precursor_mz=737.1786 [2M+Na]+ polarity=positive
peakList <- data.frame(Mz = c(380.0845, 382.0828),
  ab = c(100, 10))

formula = C18H16FN3O2S
precursor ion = C36H32F2N6NaO4S2+
instrument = Bruker timsTOF Pro 2
collision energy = 40 eV
ccs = 268.7
